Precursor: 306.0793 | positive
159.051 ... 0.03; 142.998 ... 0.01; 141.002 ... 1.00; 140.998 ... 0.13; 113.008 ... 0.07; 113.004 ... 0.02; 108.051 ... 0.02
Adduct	[M+H-CH3OH]+
Neutral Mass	337.0984
Formula	C16H19NO5S
Smiles	COCc1ccc(C2COCCN2Cc2ccc(C(=O)O)s2)o1
Instrument	Bruker timsTOF Pro 2
Collision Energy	40 eV
Ccs	166.6
